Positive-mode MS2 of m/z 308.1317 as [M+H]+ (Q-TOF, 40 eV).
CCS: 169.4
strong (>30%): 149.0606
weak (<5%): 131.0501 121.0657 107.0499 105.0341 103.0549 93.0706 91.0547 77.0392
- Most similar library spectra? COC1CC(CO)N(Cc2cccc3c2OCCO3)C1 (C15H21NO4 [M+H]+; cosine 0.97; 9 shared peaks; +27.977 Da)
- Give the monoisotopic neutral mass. 307.1242
- Candidate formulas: C16H21NO3S (+0.7 ppm), C6H17ClF3N9 (-1.1 ppm), C14H23F2NS2 (+1.4 ppm), C14H18FN5S (-7.4 ppm), C10H21ClF3N3O2 (-9.8 ppm); 32 CHNOPSFCl formulas within 10 ppm
- Predicted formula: C16H21NO3S
- What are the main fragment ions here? 149.0606 C9H9O2+; 105.0341 C7H5O+; 77.0392 C6H5+
- Peaks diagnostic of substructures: 91.0547 = benzyl/tropylium, 77.0392 = phenyl
- Identify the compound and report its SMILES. c1ccc2c(c1CSCC(=O)NC1CCCC1)OCCO2
- Identify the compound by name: N-cyclopentyl-2-{[(2,3-dihydro-1,4-benzodioxin-5-yl)methyl]sulfanyl}acetamide
